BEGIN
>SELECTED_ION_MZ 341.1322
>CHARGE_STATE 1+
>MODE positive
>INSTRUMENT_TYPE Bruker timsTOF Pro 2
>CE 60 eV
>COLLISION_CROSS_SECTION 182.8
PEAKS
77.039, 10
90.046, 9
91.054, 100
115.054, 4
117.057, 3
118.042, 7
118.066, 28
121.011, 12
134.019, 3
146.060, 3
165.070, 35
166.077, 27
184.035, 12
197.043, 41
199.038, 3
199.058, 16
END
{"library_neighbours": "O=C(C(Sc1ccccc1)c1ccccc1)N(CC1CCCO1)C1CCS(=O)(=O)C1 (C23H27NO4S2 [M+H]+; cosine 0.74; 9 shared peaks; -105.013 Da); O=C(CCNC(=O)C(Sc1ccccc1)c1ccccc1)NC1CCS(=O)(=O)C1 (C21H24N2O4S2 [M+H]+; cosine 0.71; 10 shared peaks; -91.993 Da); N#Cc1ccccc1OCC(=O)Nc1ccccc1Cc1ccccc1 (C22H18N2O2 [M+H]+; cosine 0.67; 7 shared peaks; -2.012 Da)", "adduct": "[M+H]+", "formula": "C19H20N2O2S", "fragments": "197.043 C13H9S+; 118.066 C8H8N+; 91.054 C7H7+", "smiles": "O=C(CNC(=O)C(Sc1ccccc1)c1ccccc1)NC1CC1"}
